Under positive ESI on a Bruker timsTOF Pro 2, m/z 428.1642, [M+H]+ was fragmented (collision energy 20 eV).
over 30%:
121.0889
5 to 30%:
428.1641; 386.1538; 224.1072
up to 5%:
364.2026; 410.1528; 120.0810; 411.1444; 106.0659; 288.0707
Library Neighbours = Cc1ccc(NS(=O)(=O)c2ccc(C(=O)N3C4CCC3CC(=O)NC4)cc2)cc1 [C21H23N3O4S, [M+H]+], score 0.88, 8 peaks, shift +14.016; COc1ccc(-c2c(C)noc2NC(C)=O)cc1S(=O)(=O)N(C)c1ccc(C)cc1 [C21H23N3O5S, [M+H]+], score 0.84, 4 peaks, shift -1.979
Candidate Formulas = C22H25N3O4S (+0.8 ppm), C12H29ClF2N5O5P (+1.5 ppm), C15H28ClFN5O4P (+4.2 ppm), C11H26Cl2F3N9O (-4.7 ppm); 167 CHNOPSFCl formulas within 10 ppm
Formula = C22H25N3O4S
Neutral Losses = H2O (water) to 410.1528
Smiles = Cc1ccc(NS(=O)(=O)c2ccc(C(=O)N3C4CCC3CC(=O)NC4)cc2)cc1C
